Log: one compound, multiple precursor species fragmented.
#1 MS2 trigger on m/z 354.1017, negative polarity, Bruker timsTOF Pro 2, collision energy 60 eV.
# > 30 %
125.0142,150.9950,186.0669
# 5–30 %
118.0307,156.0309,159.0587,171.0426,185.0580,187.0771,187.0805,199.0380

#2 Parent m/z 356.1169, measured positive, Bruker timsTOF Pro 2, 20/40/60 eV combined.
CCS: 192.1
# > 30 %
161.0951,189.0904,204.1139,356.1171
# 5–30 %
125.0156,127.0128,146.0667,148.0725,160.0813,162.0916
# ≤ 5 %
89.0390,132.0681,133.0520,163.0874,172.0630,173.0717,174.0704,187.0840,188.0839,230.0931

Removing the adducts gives 355.1090 from 354.1017 as [M-H]-; 355.1096 from 356.1169 as [M+H]+.
Q: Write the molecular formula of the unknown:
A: C19H18ClN3O2
Q: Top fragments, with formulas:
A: from the [M-H]- precursor, 186.0669 C10H8N3O-, 150.9950 C8H4ClO-
Q: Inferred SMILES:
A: COc1cccc(-c2cc(NC(=O)Cc3ccc(Cl)cc3)n(C)n2)c1
